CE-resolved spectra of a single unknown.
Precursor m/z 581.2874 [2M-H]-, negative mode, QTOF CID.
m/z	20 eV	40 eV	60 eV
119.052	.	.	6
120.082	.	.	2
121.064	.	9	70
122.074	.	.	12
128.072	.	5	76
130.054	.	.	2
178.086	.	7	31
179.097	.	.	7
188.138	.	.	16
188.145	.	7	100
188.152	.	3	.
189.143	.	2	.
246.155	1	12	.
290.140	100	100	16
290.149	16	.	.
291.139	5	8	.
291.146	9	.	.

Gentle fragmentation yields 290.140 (C16H20NO4-) as the main ion, while stronger fragmentation makes 188.145 (C13H18N-) the main ion.
Write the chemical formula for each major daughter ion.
290.140 C16H20NO4-, 188.145 C13H18N-, 128.072 C6H10NO2-, 122.074 C8H10O-, 121.064 C8H9O-
Empirical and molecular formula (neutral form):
C16H21NO4
Compound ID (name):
1-[2-(3,4-dimethylphenoxy)acetyl]piperidine-3-carboxylic acid
Structural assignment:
C1C(C(=O)O)CCCN1C(=O)COc1ccc(C)c(C)c1
